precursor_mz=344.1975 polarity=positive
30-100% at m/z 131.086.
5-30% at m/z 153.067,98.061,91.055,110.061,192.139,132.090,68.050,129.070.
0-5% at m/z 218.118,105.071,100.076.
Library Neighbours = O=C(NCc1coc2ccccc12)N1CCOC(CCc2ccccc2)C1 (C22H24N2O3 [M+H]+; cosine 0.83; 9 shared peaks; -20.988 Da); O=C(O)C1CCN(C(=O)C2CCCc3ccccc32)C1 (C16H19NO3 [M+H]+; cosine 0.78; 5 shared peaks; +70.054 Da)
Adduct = [M+H]+
Candidate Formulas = C12H25N9OS (-0.2 ppm), C19H25N3O3 (+1.8 ppm), C14H26ClN7O (+4.3 ppm), C17H24F3N3O (+9.0 ppm); 40 CHNOPSFCl formulas within 10 ppm
Formula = C19H25N3O3
Smiles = Cc1noc(C)c1CNC(=O)N1CCOC(CCc2ccccc2)C1
Instrument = Bruker timsTOF Pro 2
Collision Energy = 40 eV
Ccs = 172.6
